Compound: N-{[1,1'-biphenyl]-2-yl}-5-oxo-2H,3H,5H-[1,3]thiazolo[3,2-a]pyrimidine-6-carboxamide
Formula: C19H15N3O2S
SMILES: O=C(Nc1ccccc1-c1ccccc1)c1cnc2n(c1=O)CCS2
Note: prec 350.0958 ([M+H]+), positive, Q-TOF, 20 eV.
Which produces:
+++ (above 30% of base peak): 181.007
++ (5-30%): 183.004, 332.085, 350.096
CCS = 179.0
